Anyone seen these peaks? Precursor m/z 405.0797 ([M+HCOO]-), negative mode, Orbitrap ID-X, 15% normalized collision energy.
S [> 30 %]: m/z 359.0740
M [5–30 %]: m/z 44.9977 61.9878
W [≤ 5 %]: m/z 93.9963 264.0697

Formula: C14H20N2O5S2
Fragments: 359.0740 C14H19N2O5S2-
Neutral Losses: CH2O2 (formic acid from the adduct) to 359.0740
Smiles: CNS(=O)(=O)C1CCN(S(=O)(=O)c2cccc3c2OCC3)CC1
